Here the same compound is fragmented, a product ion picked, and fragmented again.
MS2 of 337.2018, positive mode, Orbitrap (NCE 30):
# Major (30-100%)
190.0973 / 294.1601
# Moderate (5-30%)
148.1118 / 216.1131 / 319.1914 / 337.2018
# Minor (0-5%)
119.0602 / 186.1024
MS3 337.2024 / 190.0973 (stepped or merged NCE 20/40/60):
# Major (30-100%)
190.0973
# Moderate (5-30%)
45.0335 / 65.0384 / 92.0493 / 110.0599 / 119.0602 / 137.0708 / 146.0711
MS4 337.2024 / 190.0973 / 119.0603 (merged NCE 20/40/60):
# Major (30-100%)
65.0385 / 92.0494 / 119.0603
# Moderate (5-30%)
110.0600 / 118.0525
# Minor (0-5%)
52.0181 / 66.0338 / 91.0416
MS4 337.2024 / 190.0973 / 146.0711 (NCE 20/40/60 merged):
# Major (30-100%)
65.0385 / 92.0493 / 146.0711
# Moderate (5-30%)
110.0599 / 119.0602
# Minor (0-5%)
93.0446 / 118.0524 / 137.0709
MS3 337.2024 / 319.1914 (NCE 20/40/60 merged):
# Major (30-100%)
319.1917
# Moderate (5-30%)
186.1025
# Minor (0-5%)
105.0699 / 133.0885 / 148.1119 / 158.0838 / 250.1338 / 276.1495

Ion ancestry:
C20H25N4O+, minus C10H13N gives C10H12N3O+, minus C3H5NO gives C7H7N2+
C20H25N4O+, minus C10H13N gives C10H12N3O+, minus C2H4O gives C8H8N3+
C20H25N4O+, minus H2O gives C20H23N4+
1. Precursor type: [M+H]+
2. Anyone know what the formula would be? C20H24N4O
3. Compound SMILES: n1cnc(C(=O)N2CCN(c3cc(C)ccc3C)CC2)cc1C1CC1
